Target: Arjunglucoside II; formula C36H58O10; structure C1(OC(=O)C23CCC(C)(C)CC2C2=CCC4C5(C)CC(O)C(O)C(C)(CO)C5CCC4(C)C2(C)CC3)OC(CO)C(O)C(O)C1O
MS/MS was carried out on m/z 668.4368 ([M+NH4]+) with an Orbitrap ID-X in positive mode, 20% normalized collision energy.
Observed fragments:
above 30% of base peak: [453.3367 [C30H45O3+]; 407.3322 [C29H43O+]; 205.1589 [C14H21O+]]
5-30%: [435.3257 [C30H43O2+]; 223.1699 [C14H23O2+]; 187.1487 [C14H19+]; 125.0959 [C8H13O+]]
